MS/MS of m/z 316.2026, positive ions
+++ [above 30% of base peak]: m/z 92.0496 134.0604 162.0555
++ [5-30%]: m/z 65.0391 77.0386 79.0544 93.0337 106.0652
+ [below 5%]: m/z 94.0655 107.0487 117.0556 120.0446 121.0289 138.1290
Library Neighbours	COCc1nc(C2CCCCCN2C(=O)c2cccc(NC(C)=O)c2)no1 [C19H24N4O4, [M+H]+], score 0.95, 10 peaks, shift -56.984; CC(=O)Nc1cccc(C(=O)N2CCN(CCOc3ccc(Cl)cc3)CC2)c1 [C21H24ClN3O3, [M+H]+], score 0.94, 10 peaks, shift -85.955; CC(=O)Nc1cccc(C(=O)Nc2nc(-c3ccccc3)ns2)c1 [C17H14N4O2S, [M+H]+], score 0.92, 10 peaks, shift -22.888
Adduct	[M+H]+
Candidate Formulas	C11H25N9S (-0.1 ppm), C13H28F3N3S (-0.9 ppm), C10H27ClFN7O (+1.1 ppm), C18H25N3O2 (+2.1 ppm); 18 CHNOPSFCl formulas within 10 ppm
Formula	C18H25N3O2
Diagnostic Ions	77.0386 = phenyl
Name	N-(3-{3,9-diazaspiro[5.5]undecane-3-carbonyl}phenyl)acetamide
Smiles	CC(=O)Nc1cccc(C(=O)N2CCC3(CCNCC3)CC2)c1
Instrument	Bruker timsTOF Pro 2
Collision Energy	60 eV
Ccs	176.1
